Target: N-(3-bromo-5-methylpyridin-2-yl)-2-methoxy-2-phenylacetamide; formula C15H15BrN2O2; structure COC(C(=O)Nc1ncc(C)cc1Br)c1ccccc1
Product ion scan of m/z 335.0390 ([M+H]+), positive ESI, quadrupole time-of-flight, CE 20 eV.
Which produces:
335.039,0.27; 303.013,1.00; 275.018,0.92; 224.094,0.05; 121.065,0.10
Collision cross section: 167.4
